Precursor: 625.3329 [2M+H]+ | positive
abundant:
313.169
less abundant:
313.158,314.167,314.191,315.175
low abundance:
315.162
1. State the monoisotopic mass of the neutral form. 312.1620
2. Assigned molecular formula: C14H24N4O2S
3. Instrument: Bruker timsTOF Pro 2
4. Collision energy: 40 eV
5. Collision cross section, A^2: 238.0
